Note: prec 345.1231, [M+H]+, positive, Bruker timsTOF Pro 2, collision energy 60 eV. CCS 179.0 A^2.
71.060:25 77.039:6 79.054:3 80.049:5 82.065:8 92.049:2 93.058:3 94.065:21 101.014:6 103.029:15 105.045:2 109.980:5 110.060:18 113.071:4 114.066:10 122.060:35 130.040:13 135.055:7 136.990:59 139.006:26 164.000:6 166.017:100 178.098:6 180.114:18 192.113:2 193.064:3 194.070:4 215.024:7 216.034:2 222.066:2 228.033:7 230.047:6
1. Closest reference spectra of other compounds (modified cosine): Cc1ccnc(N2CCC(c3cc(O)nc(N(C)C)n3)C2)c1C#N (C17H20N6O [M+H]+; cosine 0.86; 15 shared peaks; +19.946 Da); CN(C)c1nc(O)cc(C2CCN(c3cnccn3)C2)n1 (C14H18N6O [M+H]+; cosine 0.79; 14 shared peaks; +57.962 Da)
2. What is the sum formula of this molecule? C16H17ClN6O
3. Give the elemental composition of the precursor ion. C16H18ClN6O+
4. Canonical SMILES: CN(C)c1nc(O)cc(C2CCN(c3nccc(C#N)c3Cl)C2)n1
